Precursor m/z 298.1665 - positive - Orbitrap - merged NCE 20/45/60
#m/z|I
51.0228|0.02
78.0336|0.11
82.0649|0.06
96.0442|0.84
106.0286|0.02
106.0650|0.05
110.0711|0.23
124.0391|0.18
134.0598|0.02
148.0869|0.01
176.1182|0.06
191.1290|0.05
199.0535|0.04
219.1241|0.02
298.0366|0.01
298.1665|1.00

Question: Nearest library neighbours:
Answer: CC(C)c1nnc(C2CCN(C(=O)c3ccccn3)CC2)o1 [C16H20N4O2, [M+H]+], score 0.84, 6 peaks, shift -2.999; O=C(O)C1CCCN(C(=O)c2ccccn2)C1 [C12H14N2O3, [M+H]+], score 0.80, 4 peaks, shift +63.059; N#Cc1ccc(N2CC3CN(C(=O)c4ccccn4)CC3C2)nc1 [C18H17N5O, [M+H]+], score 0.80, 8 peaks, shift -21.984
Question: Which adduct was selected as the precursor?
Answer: [M+H]+
Question: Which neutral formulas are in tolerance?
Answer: C16H19N5O (+0.9 ppm), C13H28FNOS2 (-1.4 ppm), C12H24FNO6 (+1.5 ppm), C16H27NS2 (+2.5 ppm); 8 CHNOPSFCl formulas within 5 ppm
Question: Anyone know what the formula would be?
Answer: C16H19N5O
Question: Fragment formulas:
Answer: 176.1182 C10H14N3+; 110.0711 C5H8N3+; 96.0442 C5H6NO+; 82.0649 C5H8N+; 78.0336 C5H4N+
Question: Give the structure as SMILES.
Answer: O=C(c1ccccn1)N1CCC(c2nnc3n2CCC3)CC1
